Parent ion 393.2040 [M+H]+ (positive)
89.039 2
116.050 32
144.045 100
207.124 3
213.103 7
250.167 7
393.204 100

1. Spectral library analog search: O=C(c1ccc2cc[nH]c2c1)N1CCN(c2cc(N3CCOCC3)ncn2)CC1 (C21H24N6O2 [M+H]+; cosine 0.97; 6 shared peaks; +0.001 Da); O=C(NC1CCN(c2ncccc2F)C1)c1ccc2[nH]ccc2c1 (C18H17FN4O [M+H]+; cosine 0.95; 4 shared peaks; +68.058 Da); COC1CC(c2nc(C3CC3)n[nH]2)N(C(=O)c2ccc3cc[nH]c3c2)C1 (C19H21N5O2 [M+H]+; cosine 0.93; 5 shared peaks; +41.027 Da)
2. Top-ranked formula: C21H24N6O2
3. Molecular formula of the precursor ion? C21H25N6O2+
4. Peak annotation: 250.167 C12H20N5O+, 213.103 C13H13N2O+, 207.124 C10H15N4O+, 144.045 C9H6NO+, 116.050 C8H6N+
5. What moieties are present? amide, benzene ring, indole, piperazine, morpholine, pyrimidine
6. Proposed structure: O=C(c1cccc2[nH]ccc12)N1CCN(c2cc(N3CCOCC3)ncn2)CC1
7. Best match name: 4-{4-[6-(morpholin-4-yl)pyrimidin-4-yl]piperazine-1-carbonyl}-1H-indole
8. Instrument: Bruker timsTOF Pro 2
9. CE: stepped 20/40/60 eV
10. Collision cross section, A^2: 198.3
